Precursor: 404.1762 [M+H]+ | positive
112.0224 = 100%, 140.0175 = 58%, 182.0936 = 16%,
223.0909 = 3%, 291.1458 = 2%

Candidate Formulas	C10H27FN9O3PS (+2.5 ppm), C19H25N5O3S (+2.8 ppm), C16H29ClF3N3OS (+4.3 ppm); 110 CHNOPSFCl formulas within 10 ppm
Formula	C19H25N5O3S
Precursor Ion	C19H26N5O3S+
Groups	amide, piperidine, morpholine, thiazole
Name	2-[1-(2-ethyl-1,3-thiazole-5-carbonyl)piperidin-3-yl]-5-(morpholin-4-yl)-2,3-dihydropyridazin-3-one
Smiles	CCc1ncc(C(=O)N2CCCC(n3ncc(N4CCOCC4)cc3=O)C2)s1
Instrument	Bruker timsTOF Pro 2
Collision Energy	60 eV
Ccs	201.0
